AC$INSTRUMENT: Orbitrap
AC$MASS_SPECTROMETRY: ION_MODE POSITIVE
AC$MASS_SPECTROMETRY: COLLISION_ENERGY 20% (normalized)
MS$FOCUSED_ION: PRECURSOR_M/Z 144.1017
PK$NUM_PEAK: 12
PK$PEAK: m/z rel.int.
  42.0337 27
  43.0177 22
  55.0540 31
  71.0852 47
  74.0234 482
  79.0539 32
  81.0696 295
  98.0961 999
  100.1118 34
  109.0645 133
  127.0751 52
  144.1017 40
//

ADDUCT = [M+H]+
FORMULA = C7H13NO2
NAME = C7H13NO2
SMILES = CC(C1CC1)C(N)C(=O)O
